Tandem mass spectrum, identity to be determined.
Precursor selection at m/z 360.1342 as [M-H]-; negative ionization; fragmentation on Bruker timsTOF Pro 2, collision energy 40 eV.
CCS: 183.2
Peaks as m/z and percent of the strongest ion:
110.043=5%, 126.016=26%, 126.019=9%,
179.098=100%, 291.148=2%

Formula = C16H19F4N3O2
Smiles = O=C(CC(F)(F)F)NCCC(=O)N1CCN(c2ccc(F)cc2)CC1
